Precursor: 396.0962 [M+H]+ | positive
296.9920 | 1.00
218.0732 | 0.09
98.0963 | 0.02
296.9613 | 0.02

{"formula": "C22H22BrNO", "fragments": "296.9920 C16H10BrO+, 218.0732 C16H10O+", "smiles": "O=C1C(=Cc2ccccc2)C(NC2CCCCC2)c2cc(Br)ccc21", "instrument": "Orbitrap ID-X", "collision_energy": "20% (normalized)"}
